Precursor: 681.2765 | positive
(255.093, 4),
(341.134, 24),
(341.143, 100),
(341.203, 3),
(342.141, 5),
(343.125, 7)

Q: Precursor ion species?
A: [2M+H]+
Q: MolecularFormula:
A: C18H17FN4O2
Q: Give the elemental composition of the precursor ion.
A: C36H35F2N8O4+
Q: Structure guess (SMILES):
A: Cc1ccc(C(=O)Nc2ccc(-c3nnc(N(C)C)o3)cc2)cc1F
Q: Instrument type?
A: Bruker timsTOF Pro 2
Q: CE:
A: 40 eV
Q: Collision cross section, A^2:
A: 271.1
